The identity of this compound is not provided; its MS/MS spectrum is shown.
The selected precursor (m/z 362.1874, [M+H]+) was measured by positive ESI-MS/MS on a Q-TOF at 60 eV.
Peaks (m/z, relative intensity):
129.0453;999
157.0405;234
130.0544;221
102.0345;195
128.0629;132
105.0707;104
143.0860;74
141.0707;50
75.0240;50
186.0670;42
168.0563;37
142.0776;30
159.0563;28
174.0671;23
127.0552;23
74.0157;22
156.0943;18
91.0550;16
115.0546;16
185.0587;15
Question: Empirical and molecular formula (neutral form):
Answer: C22H23N3O2
Question: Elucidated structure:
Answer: c1(C(=O)NCC2CCCOC2c2ccc(C)cc2)ccnc2ccncc12
Question: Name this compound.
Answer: N-{[2-(4-methylphenyl)oxan-3-yl]methyl}-1,6-naphthyridine-4-carboxamide
